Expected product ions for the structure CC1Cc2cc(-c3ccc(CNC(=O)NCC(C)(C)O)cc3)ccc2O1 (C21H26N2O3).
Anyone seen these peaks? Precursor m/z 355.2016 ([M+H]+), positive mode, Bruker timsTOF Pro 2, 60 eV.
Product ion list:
LARGE at m/z 223.1124 [C16H15O+].
MEDIUM at m/z 165.0706 [C13H9+] / 195.0810 [C14H11O+] / 167.0861 [C13H11+] / 180.0938 [C14H12+] / 152.0629 [C12H8+] / 179.0859 [C14H11+] / 207.0810 [C15H11O+].
SMALL at m/z 208.0886 [C15H12O+] / 178.0781 [C14H10+] / 91.0550 [C7H7+] / 181.0655 [C13H9O+] / 182.0740 [C13H10O+] / 194.0739 [C14H10O+] / 154.0785 [C12H10+].
Collision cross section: 195.8
